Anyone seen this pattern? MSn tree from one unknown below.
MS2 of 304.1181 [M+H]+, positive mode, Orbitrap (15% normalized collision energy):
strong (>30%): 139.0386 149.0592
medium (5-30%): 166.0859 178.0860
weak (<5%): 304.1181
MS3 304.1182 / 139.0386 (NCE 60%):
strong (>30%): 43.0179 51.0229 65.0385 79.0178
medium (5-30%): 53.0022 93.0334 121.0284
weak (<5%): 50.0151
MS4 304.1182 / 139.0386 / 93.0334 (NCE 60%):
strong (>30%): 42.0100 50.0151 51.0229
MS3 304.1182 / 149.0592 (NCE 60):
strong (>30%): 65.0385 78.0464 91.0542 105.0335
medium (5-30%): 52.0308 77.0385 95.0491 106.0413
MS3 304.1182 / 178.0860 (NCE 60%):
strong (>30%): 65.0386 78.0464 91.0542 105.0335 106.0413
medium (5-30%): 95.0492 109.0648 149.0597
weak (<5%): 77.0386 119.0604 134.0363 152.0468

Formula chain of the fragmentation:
C16H18NO5+, minus C9H11NO2 gives C7H7O3+, minus CH2O2 gives C6H5O+
C16H18NO5+, minus C7H9NO3 gives C9H9O2+
C16H18NO5+, minus C6H6O3 gives C10H12NO2+
Question: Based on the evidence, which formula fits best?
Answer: C16H17NO5
Question: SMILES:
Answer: COc1ccc(C)cc1C(=O)NCc1cc(C(=O)O)c(C)o1
